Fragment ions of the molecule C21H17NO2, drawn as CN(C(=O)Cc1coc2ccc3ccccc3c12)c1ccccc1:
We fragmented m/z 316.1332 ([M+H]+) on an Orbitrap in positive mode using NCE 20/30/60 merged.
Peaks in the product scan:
(79.0541,4%) C6H7+
(93.0572,13%) C6H7N+
(95.0490,7%)
(106.0650,60%) C7H8N+
(108.0806,100%) C7H10N+
(134.0599,39%) C8H8NO+
(152.0620,6%) C12H8+
(153.0698,32%) C12H9+
(181.0647,82%) C13H9O+
(316.1330,39%) C21H18NO2+
